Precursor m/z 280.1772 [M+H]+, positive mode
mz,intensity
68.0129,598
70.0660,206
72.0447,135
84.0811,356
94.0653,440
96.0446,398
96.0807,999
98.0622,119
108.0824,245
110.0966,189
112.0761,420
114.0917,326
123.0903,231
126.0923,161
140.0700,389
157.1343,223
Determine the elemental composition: C13H21N5O2
What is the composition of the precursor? C13H22N5O2+
What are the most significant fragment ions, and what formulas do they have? 96.0807 C6H10N+; 94.0653 C6H8N+; 68.0129 C3H2NO+
What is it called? 1-ethyl-5-{6-methyl-octahydro-2H-pyrido[4,3-b][1,4]oxazine-4-carbonyl}-1H-1,2,3-triazole
In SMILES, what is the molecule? CCn1nncc1C(=O)N1CCOC2CCN(C)CC21
Which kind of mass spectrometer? Bruker timsTOF Pro 2
Which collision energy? 40 eV
Collision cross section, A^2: 183.8
